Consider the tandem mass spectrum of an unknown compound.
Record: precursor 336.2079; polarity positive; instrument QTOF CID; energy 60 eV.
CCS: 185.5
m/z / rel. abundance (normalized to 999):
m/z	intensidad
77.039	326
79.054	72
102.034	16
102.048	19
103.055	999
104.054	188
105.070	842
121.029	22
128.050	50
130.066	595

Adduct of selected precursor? [M+H]+. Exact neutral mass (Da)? 335.1998. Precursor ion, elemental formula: C21H26N3O+. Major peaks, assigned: 130.066 C9H8N+; 105.070 C8H9+; 103.055 C8H7+; 79.054 C6H7+; 77.039 C6H5+. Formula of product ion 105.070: C8H9+. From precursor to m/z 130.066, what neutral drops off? C12H18N2O. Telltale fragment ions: 77.039 = phenyl. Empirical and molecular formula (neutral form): C21H25N3O. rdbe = 11. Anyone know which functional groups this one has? amide, tertiary amine, nitrile, benzene ring. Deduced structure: CCN(CC(=O)NCCc1ccccc1)C(C)c1ccc(C#N)cc1.
